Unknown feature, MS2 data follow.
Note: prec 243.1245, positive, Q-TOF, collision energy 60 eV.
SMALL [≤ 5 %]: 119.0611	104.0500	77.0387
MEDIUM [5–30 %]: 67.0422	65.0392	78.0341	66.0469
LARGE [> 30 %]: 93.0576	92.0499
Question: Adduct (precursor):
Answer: [M+H]+
Question: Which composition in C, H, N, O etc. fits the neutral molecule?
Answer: C13H14N4O
Question: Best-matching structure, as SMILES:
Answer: c1(CNc2oc(CCC)nc2C#N)cccnc1
